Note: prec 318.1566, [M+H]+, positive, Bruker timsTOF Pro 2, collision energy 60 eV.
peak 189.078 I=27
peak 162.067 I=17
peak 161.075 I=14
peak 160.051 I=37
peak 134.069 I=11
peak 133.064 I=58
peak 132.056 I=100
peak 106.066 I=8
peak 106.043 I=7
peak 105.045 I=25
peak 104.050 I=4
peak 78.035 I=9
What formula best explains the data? C15H19N5O3. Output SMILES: Cc1[nH]nc2ncc(C(=O)NCC3(C(N)=O)CCOCC3)cc12.
